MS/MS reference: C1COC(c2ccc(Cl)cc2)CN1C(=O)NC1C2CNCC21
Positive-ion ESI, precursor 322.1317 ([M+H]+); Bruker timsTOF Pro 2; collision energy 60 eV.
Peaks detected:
130.0658	100
125.0153	89
119.0731	57
117.0584	57
153.0339	57
118.0651	56
70.0290	53
115.0544	49
143.0732	45
103.0539	39
91.0545	39
162.0112	39
Collision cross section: 183.5
